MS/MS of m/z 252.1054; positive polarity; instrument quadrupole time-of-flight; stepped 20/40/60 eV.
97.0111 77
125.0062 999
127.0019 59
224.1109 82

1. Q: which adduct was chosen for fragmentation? [M+H-H2O]+
2. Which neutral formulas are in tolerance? C13H19NO3S (+0.5 ppm), C11H13F2N5O (-0.5 ppm), C11H21F2NS2 (+1.3 ppm); 18 CHNOPSFCl formulas within 10 ppm
3. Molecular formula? C13H19NO3S
4. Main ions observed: 224.1109 C12H18NOS+, 125.0062 C6H5OS+, 97.0111 C5H5S+
5. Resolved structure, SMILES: C(CC)(CC)(CNC(=O)c1sccc1C)C(=O)O
